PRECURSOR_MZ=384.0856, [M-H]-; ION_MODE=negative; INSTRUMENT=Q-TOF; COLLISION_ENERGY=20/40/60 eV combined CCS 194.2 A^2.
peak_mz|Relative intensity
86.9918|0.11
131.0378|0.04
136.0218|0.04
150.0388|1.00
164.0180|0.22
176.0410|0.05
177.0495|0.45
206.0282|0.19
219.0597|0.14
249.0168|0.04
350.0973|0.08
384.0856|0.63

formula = C19H19N3O2S2
smiles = O=C(CSCc1nc2sc3c(c2c(=O)[nH]1)CCCC3)Nc1ccccc1
